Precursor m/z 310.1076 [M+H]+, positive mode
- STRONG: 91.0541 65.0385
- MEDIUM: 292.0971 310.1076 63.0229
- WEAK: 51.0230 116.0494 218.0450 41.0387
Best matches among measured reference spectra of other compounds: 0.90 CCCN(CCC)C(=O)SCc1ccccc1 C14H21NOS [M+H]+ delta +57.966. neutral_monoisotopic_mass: 309.1001. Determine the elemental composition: C18H15NO4. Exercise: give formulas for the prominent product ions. 292.0971 C18H14NO3+; 218.0450 C11H8NO4+; 91.0541 C7H7+. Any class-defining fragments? 91.0541 = benzyl/tropylium. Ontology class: Coumarins and derivatives. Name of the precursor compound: 7ACC2. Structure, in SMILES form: CN(Cc1ccccc1)c1ccc2cc(C(=O)O)c(=O)oc2c1. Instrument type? Orbitrap ID-X, MSn scans merged into one pseudo-MS2. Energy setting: NCE 20/40/45/60 merged.
